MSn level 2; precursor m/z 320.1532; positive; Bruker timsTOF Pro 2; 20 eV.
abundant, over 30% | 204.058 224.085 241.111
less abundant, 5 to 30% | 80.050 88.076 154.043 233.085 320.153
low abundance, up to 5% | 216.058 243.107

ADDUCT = [M+H]+
FORMULA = C17H22ClN3O
GROUPS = secondary amine, tertiary amine, benzene ring, morpholine, aryl chloride
SMILES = Clc1ccccc1C(CNCc1cc[nH]c1)N1CCOCC1
